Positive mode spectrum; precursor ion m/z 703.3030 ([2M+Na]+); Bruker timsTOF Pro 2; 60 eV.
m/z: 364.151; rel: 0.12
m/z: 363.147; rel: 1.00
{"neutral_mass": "340.1569", "formula": "C15H24N4O3S"}
